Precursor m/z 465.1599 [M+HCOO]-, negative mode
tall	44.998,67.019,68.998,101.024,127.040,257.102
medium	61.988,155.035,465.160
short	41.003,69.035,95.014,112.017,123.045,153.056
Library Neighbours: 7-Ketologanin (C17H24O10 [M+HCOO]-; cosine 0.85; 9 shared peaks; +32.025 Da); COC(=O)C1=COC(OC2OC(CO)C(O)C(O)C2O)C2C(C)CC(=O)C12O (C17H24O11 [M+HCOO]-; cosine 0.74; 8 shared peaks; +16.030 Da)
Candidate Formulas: C21H18F2N8 (-1.3 ppm), C17H29ClF4N2OS (-2.0 ppm), C16H21FN10OS (+3.0 ppm), C17H26ClF5N2O2 (+3.3 ppm), C18H28O11 (-3.5 ppm); 87 CHNOPSFCl formulas within 5 ppm
Formula: C18H28O11
Precursor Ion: C19H29O13-
Fragments: 257.102 C12H17O6-; 155.035 C7H7O4-; 127.040 C6H7O3-; 101.024 C4H5O3-; 95.014 C5H3O2-; 68.998 C3HO2-; 67.019 C4H3O-; 44.998 CHO2-
Class: Organooxygen compounds / Carbohydrates and carbohydrate conjugates
Smiles: COC(=O)C1=COC(OC2OC(CO)C(O)C(O)C2O)C2C(C)OC(OC)CC12
Instrument: Orbitrap ID-X, MSn scans merged into one pseudo-MS2
Collision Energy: stepped or merged NCE 15/20/40/60
